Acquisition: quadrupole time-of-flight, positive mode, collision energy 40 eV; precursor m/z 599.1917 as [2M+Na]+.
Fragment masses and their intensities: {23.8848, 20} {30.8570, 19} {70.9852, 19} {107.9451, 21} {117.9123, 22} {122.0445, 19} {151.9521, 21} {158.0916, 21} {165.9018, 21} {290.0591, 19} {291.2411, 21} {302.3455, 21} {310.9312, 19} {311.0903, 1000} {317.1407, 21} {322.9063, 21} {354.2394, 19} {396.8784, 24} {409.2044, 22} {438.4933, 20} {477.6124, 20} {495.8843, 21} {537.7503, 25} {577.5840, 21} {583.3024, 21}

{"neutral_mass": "288.1011", "formula": "C17H12N4O"}
